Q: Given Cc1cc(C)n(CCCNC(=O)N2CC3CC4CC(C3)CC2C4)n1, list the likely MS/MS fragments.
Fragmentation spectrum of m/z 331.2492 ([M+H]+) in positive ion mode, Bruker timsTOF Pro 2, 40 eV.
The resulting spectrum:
# Intense (> 30 %)
180.1136
# Moderate (5–30 %)
152.1439, 137.1076, 135.1170, 235.1810, 178.1230, 150.1279
# Faint (≤ 5 %)
93.0699, 109.0764, 107.0860, 79.0546
Collision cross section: 186.1
